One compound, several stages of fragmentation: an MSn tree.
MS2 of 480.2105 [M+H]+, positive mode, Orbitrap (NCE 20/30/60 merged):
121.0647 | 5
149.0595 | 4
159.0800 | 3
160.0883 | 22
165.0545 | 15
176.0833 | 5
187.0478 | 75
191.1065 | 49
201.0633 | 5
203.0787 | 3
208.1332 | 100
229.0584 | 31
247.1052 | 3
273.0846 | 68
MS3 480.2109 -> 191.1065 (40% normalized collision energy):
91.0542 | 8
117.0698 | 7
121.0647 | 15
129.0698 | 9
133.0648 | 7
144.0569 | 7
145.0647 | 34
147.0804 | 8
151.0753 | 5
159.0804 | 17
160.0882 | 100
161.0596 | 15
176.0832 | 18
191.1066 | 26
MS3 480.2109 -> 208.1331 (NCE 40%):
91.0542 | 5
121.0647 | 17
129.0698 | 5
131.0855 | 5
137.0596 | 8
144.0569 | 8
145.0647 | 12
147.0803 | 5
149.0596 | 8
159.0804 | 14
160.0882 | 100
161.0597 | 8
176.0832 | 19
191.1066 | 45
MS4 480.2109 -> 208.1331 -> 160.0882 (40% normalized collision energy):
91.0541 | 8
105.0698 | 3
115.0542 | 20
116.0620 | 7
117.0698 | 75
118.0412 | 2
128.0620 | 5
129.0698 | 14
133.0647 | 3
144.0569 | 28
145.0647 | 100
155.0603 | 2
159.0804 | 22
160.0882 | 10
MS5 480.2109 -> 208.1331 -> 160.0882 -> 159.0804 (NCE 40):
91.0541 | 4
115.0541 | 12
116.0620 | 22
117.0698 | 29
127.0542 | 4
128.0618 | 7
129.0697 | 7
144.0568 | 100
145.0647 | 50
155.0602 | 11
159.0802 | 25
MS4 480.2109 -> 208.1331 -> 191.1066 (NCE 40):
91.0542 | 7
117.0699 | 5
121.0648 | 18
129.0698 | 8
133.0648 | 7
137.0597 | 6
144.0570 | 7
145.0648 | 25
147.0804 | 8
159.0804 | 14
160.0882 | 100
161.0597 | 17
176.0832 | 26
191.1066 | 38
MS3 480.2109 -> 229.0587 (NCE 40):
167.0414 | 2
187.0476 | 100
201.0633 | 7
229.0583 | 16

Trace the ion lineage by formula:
C24H29F3N3O4+ -(C12H14F3N3O2)-> C12H15O2+
C24H29F3N3O4+ -(C12H11F3N2O2)-> C12H18NO2+ -(CH6NO)-> C11H12O+ -(H)-> C11H11O+
C24H29F3N3O4+ -(C12H11F3N2O2)-> C12H18NO2+ -(H3N)-> C12H15O2+
C24H29F3N3O4+ -(C14H21NO3)-> C10H8F3N2O+
Based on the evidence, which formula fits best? C24H28F3N3O4. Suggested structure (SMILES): COc1ccc(C2CCCN2C(=O)Nc2cc(C(F)(F)F)ccc2N2CCOCC2)cc1OC.
